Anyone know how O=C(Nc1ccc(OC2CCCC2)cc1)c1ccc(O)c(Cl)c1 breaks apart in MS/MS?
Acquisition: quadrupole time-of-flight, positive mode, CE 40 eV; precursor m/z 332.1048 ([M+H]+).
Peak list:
strong (>30%): 154.9900
medium (5-30%): 108.0447 110.0603 264.0425
weak (<5%): 98.9999 126.9947 136.0401
Ion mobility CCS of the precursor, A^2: 186.4
